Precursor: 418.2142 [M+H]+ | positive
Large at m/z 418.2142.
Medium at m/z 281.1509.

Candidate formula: C23H24FN7. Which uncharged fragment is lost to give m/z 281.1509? C8H8FN. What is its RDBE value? 15. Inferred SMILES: Cn1ncc2c(NCc3ccccc3)nc(N3CCN(c4ccc(F)cc4)CC3)nc21. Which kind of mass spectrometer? Orbitrap ID-X. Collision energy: NCE 20.
